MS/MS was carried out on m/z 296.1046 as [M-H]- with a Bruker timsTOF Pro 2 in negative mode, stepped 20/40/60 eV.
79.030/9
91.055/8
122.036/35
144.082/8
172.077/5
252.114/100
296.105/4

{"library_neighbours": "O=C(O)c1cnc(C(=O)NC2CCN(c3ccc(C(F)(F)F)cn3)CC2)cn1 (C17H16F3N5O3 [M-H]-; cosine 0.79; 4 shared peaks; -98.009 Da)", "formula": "C16H15N3O3", "fragments": "252.114 C15H14N3O-; 172.077 C11H10NO-; 144.082 C10H10N-; 122.036 C5H4N3O-; 91.055 C7H7-; 79.030 C4H3N2-", "smiles": "c1cccc2c1C(NC(=O)c1nccnc1C(=O)O)CCC2"}
